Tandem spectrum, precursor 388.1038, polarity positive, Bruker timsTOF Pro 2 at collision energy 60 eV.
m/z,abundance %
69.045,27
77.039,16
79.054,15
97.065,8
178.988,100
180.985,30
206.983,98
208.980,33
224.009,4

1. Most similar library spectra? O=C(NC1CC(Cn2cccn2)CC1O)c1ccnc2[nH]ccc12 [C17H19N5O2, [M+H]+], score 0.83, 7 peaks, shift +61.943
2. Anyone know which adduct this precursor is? [M+H]+
3. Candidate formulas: C12H23ClFN5O2S2 (-0.1 ppm), C17H17ClF3N3O2 (+1.0 ppm), C21H19F2NS2 (+9.9 ppm); 148 CHNOPSFCl formulas within 10 ppm
4. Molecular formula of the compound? C17H17ClF3N3O2
5. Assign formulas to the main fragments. 206.983 C8H3ClF3O+, 178.988 C7H3ClF3+, 79.054 C6H7+, 77.039 C6H5+, 69.045 C3H5N2+
6. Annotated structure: O=C(NC1CC(Cn2ccnc2)CC1O)c1cc(Cl)cc(C(F)(F)F)c1
